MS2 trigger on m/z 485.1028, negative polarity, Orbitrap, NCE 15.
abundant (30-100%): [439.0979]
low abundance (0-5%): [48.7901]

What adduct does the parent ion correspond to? [M+HCOO]-. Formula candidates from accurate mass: C15H25F4O6PS (+0.1 ppm), C17H23F3N2O4S2 (-1.2 ppm), C15H22F6N2O2S2 (+4.3 ppm), C20H17FN6O3S (-4.8 ppm), C13H19F3N8O2S2 (+4.9 ppm); 158 CHNOPSFCl formulas within 5 ppm. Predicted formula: C17H23F3N2O4S2. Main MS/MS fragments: 439.0979 C17H22F3N2O4S2-. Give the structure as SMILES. O=S(=O)(Cc1ccc(C(F)(F)F)cc1)NCC1CCN(S(=O)(=O)C2CC2)CC1.
